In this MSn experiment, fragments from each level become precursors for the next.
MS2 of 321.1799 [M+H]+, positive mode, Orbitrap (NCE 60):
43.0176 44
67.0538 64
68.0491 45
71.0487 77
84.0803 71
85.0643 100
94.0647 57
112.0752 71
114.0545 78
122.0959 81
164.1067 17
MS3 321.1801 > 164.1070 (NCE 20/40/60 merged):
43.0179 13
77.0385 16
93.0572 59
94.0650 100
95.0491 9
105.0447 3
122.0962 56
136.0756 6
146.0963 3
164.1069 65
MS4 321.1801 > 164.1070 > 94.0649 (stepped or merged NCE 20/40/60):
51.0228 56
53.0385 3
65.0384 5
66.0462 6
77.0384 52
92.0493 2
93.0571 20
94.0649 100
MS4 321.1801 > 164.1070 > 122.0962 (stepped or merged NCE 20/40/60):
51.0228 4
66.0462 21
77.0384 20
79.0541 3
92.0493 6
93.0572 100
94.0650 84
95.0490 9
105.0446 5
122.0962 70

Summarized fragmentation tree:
C17H25N2O4+ -(C7H11NO3)-> C10H14NO+ -(C4H6O)-> C6H8N+
C17H25N2O4+ -(C7H11NO3)-> C10H14NO+ -(C2H2O)-> C8H12N+
Question: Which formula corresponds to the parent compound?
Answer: C17H24N2O4
Question: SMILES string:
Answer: C(C)c1ccccc1NC(=O)CC(NCC1CCCO1)C(=O)O
